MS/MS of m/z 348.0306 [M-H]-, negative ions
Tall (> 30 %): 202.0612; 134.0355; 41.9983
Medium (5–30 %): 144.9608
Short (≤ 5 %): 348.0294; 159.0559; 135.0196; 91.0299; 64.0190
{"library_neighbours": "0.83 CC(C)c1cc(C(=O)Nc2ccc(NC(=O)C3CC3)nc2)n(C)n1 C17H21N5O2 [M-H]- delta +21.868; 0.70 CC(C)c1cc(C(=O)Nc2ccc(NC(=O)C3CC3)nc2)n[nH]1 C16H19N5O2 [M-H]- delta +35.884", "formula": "C16H13Cl2N3O2", "fragments": "202.0612 C10H8N3O2-, 144.9608 C6H3Cl2-, 134.0355 C6H4N3O-, 91.0299 C5H3N2-, 41.9983 CNO-", "diagnostic_ions": "41.9983 = cyanate", "class": "Benzenoids > Benzene and substituted derivatives > Benzoic acids and derivatives", "smiles": "O=C(Nc1ccnc(NC(=O)C2CC2)c1)c1c(Cl)cccc1Cl", "instrument": "Orbitrap ID-X, MSn scans merged into one pseudo-MS2", "collision_energy": "stepped or merged NCE 20/30/40/60"}
